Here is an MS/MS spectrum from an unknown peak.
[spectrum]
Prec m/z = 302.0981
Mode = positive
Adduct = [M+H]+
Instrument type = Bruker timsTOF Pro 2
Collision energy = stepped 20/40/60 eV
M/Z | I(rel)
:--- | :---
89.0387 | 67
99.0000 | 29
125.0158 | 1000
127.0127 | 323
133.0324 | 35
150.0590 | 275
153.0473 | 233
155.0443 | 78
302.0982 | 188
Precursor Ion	C14H21ClNO2S+
Formula	C14H20ClNO2S
Smiles	CC(Cc1ccc(Cl)cc1)NCC1CCCS1(=O)=O
Name	2-({[1-(4-chlorophenyl)propan-2-yl]amino}methyl)-1lambda6-thiolane-1,1-dione
